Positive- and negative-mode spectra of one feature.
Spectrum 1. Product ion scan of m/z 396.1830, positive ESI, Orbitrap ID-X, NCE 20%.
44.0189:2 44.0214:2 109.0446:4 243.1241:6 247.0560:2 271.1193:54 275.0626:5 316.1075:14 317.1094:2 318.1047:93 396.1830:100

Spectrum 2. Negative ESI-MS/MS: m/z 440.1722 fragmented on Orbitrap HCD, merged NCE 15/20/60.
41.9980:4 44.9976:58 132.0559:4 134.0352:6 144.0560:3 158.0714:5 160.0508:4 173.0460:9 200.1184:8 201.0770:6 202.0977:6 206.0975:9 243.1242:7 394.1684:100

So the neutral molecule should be 395.1757 from 396.1830 as [M+H]+, 395.1740 from 440.1722 as [M+HCOO]-.
Formula: C21H22FN5O2
Fragments: from the [M+HCOO]- precursor, 394.1684 C21H21FN5O2-, 243.1242 C13H15N4O-, 202.0977 C11H12N3O-, 200.1184 C12H14N3-, 173.0460 C8H5N4O-
Smiles: Cc1noc(-c2ccc(N3CCCC(C(=O)NCc4ccc(F)cc4)C3)nc2)n1
